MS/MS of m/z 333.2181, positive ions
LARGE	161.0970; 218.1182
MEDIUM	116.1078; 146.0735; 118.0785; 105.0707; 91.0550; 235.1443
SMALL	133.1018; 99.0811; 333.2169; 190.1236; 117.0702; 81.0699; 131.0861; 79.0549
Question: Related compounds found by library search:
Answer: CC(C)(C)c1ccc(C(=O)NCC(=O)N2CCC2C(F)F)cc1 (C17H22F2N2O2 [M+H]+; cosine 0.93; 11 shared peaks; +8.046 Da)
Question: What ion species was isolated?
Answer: [M+H]+
Question: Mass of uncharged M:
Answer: 332.2100
Question: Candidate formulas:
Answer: C19H28N2O3 (+2.5 ppm), C13H29N6O2P (+5.6 ppm), C16H32N2O3S (-7.6 ppm), C16H29F5O (-9.1 ppm); 19 CHNOPSFCl formulas within 10 ppm
Question: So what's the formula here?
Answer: C19H28N2O3
Question: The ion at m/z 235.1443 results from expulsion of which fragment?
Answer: C6H10O
Question: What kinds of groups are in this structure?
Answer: amide; benzene ring
Question: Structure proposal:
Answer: CC1(NC(=O)CNC(=O)c2ccc(C(C)(C)C)cc2)CCOCC1
Question: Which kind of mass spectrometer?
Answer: Bruker timsTOF Pro 2
Question: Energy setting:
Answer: 20/40/60 eV combined
Question: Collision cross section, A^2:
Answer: 194.1
